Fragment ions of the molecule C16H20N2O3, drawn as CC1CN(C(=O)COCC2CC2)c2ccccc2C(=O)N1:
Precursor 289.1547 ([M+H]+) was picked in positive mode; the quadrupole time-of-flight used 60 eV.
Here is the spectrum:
msms:
  77.0384: 0.31  # C6H5+
  91.0555: 0.29
  106.0649: 0.13  # C7H8N+
  115.0551: 0.22  # C9H7+
  117.0592: 0.57  # C8H7N+
  118.0655: 1.00  # C8H8N+
  130.0653: 0.35  # C9H8N+
  132.0457: 0.24  # C8H6NO+
  132.0805: 0.41  # C9H10N+
  134.0983: 0.11  # C9H12N+
  142.0666: 0.12  # C10H8N+
  144.0664: 0.14
